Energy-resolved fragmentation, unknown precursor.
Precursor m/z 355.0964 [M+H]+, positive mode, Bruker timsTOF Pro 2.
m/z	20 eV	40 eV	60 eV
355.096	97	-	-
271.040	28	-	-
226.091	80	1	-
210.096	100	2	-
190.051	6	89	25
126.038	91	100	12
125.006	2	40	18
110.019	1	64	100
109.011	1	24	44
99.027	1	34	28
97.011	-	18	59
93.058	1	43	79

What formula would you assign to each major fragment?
271.040 C8H13F2N2O2S2+
Identify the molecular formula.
C13H20F2N2O3S2
Best-matching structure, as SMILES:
CC(C)(C)C(=O)NCCc1ccc(S(=O)(=O)NCC(F)F)s1
